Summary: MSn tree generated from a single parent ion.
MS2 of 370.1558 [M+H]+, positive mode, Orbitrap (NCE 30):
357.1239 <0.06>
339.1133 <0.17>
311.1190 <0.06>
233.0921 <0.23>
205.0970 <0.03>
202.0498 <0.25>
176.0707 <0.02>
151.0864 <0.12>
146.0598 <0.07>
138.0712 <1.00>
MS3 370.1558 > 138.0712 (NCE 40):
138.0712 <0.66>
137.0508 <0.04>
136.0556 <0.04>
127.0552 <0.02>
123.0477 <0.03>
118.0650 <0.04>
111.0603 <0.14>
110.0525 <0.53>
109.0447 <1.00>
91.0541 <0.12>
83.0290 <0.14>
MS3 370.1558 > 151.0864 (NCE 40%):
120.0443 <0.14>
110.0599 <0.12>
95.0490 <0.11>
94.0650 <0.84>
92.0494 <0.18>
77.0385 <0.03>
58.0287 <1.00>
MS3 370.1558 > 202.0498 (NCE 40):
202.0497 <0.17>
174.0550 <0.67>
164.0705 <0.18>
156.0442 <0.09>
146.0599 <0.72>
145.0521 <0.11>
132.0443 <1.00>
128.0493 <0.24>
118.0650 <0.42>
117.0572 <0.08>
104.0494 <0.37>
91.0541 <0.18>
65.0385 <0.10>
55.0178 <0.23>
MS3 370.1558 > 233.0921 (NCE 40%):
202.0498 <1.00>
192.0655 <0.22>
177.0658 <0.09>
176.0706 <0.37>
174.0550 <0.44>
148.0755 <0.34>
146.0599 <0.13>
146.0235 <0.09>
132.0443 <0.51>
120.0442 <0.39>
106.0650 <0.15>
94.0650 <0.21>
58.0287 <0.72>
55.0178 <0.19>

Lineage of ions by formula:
C20H21FN3O3+ -(C12H12N2O3)-> C8H9FN+
C20H21FN3O3+ -(C12H10FNO2)-> C8H11N2O+
C20H21FN3O3+ -(C9H13FN2)-> C11H8NO3+
C20H21FN3O3+ -(C8H8FN)-> C12H13N2O3+
1. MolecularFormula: C20H20FN3O3
2. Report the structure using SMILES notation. CNC(=O)c1cccc(NC(=O)C2CC(=O)N(c3ccc(F)c(C)c3)C2)c1
